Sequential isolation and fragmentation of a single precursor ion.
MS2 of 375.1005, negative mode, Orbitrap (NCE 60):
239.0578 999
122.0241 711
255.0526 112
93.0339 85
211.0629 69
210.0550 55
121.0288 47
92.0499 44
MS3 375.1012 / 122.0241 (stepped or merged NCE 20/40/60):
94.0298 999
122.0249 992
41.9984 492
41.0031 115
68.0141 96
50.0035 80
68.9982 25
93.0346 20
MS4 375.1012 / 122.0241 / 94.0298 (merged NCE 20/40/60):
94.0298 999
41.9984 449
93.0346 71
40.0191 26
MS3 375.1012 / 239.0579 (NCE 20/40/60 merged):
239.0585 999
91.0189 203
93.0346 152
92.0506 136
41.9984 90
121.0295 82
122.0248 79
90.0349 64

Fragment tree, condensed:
C18H19N2O5S-, minus C12H15NO3S gives C6H4NO2-, minus CO gives C5H4NO-
C18H19N2O5S-, minus C4H10NO2S gives C14H9NO3-
Q: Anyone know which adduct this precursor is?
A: [M-H]-
Q: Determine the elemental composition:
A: C18H20N2O5S
Q: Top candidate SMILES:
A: CCN(CC)S(=O)(=O)c1ccc(NC(=O)c2ccc3c(c2)OCO3)cc1
